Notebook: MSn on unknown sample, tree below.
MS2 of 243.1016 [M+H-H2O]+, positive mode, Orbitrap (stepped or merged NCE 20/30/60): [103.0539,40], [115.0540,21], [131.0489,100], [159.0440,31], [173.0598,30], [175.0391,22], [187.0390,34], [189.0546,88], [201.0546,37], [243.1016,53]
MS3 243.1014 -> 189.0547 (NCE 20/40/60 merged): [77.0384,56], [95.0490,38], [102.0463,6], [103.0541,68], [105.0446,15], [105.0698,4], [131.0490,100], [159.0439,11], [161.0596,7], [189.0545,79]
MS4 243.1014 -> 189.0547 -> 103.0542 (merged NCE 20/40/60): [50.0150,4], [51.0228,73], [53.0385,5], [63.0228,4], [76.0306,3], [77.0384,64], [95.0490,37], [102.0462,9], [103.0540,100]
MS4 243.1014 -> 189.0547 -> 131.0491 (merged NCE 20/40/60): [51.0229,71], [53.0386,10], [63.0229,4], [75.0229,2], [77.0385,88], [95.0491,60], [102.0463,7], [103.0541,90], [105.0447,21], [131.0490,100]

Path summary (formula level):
C15H15O3+ -(C4H6)-> C11H9O3+ -(C3H2O3)-> C8H7+
C15H15O3+ -(C4H6)-> C11H9O3+ -(C2H2O2)-> C9H7O+
1. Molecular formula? C15H16O4
2. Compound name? Micromarin F
3. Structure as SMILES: COc1ccc2ccc(=O)oc2c1CC=C(C)CO
4. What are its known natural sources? Micromelum minutum
